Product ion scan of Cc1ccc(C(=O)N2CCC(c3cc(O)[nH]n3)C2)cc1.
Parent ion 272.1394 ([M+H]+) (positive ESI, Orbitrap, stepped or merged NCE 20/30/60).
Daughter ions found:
mass  intensity  annotation
119.049  100  C8H7O+
272.139  30  C15H18N3O2+
91.054  30  C7H7+
109.064  18
140.081  18  C6H10N3O+
84.044  7  C4H6NO+
105.069  4
65.038  3
70.065  2  C4H8N+
139.086  2  C7H11N2O+
